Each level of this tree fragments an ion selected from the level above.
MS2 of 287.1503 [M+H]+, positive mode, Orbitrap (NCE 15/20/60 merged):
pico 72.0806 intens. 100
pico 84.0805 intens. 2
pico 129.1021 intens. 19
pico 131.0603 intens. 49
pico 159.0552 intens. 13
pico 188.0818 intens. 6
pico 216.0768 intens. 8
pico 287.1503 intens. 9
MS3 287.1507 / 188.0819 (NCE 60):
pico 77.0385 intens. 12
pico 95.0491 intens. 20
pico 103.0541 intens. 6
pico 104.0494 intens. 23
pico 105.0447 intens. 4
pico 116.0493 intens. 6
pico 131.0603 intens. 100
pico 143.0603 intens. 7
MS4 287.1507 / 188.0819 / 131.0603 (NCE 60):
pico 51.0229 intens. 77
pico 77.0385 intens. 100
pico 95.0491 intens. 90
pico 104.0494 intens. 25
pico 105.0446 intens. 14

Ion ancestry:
C15H19N4O2+, minus C5H9NO gives C10H10N3O+, minus C2H3NO gives C8H7N2+
- Candidate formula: C15H18N4O2
- In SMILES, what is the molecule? O=C(Cc1ccc2[nH]ncc2c1)NCC(=O)N1CCCC1
